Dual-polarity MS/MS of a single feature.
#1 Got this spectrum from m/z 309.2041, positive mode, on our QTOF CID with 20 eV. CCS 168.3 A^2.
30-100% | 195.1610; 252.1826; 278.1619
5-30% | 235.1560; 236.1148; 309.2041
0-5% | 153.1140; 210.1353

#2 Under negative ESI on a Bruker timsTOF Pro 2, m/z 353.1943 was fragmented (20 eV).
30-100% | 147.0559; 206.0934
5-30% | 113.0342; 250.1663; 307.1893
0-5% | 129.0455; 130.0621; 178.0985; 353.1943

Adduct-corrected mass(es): 308.1968 from 309.2041 as [M+H]+, 308.1961 from 353.1943 as [M+HCOO]-.
formula: C14H24N6O2
fragments: from the [M+H]+ precursor, 278.1619 C13H20N5O2+; 252.1826 C12H22N5O+; 236.1148 C10H14N5O2+; 235.1560 C12H19N4O+; 195.1610 C10H19N4+
smiles: C(=O)(NC)NCC(=O)N1CCCC(c2nncn2C(C)C)C1
